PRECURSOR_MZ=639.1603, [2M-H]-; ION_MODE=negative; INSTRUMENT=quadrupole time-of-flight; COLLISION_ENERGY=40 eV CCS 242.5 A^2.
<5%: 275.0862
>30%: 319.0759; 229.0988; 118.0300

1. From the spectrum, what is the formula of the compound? C15H16N2O4S
2. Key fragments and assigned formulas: 319.0759 C15H15N2O4S-, 275.0862 C14H15N2O2S-, 229.0988 C13H13N2O2-, 118.0300 C7H4NO-
3. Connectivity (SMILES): CC(Oc1ccccc1C#N)C(=O)NC1(C(=O)O)CCSC1
